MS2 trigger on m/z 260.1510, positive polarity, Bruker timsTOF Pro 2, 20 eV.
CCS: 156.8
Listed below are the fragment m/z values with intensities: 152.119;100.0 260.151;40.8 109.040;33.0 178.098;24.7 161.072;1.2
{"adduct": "[M+H]+", "neutral_mass": "259.1433", "candidate_formulas": "C13H17N5O (+1.6 ppm), C11H22N3O2P (-4.8 ppm), C8H17F4N5 (+6.6 ppm), C12H21NO5 (+6.8 ppm); 8 CHNOPSFCl formulas within 10 ppm", "formula": "C13H17N5O", "name": "1-(5-methyl-1H-pyrazole-4-carbonyl)-3-(1H-pyrazol-5-yl)piperidine", "smiles": "Cc1[nH]ncc1C(=O)N1CCCC(c2ccn[nH]2)C1"}
